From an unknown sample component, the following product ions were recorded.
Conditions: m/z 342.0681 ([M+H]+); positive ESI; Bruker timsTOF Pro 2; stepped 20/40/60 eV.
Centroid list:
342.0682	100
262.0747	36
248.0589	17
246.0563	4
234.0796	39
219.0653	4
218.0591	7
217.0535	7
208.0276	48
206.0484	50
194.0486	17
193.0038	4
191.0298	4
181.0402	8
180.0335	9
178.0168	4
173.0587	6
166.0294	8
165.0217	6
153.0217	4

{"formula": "C14H16ClN3O3S", "groups": "amide; benzene ring; imidazole; aryl chloride", "smiles": "N(C(=O)C1(S(C)(=O)=O)CCC1)c1nc2c(Cl)cccc2n1C"}
